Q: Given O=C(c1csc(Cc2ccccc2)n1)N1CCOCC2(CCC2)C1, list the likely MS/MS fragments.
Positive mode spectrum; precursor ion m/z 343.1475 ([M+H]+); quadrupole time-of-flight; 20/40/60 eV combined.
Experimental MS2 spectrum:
202.0333 100 C11H8NOS+
245.0749 62 C13H13N2OS+
343.1481 58 C19H23N2O2S+
134.0191 35
91.0547 28 C7H7+
263.0855 26 C13H15N2O2S+
201.0484 18 C11H9N2S+
220.0433 16 C11H10NO2S+
124.1126 6 C8H14N+
123.0018 6 C5H3N2S+
174.0380 6 C10H8NS+
297.1317 4
